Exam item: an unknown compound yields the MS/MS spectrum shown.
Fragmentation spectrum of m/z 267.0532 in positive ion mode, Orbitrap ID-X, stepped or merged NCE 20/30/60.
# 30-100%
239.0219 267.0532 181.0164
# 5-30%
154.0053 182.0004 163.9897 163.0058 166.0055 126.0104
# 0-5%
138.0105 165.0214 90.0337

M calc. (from [M+H]+): 267.0532 - 1.0073 = 266.0459 Da
formula_candidates=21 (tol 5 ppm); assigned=C12H11ClN2O3; error=+0.4 ppm; rdbe=8
Here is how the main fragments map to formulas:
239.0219 C10H8ClN2O3+, loss of ethylene (C2H4)
181.0164 C8H6ClN2O+, loss of C4H6O2
165.0214 C8H6ClN2+, loss of C4H6O3
163.9897 C8H3ClNO+, loss of C4H9NO2
163.0058 C8H4ClN2+, loss of C4H8O3
Fragment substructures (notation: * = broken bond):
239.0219 *OC(=O)Cn1cnc2cc(Cl)ccc2c1=O
181.0164 *n1cnc2cc(Cl)ccc2c1=O
Record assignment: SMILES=CCOC(=O)Cn1cnc2cc(Cl)ccc2c1=O; formula=C12H11ClN2O3
